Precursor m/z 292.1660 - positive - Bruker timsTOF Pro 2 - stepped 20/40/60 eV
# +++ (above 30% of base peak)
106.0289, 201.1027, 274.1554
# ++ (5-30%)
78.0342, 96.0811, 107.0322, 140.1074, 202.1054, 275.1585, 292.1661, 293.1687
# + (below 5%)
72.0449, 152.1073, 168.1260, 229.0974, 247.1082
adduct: [M+H]+
neutral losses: H2O (water) to 274.1554
formula: C15H21N3O3
smiles: CN(C)C(=O)CC1(O)CCCN(Cc2ccc(C#N)o2)C1
